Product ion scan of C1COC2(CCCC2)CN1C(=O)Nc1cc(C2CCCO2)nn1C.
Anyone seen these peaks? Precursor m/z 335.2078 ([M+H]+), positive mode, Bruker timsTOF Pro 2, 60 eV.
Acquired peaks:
5-30%: 174.066 [C9H8N3O+]; 164.082 [C8H10N3O+]; 161.058; 160.051 [C8H6N3O+]; 150.066 [C7H8N3O+]; 122.035 [C5H4N3O+]; 119.060 [C7H7N2+]; 118.052 [C7H6N2+]; 107.060 [C6H7N2+]; 106.065 [C7H8N+]; 95.024 [C4H3N2O+]; 92.049 [C6H6N+]; 83.024 [C3H3N2O+]; 81.070 [C6H9+]; 80.049 [C5H6N+]; 79.054 [C6H7+]
30-100%: 176.082 [C9H10N3O+]; 136.051 [C6H6N3O+]; 135.055 [C7H7N2O+]; 133.075 [C8H9N2+]
CCS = 188.6
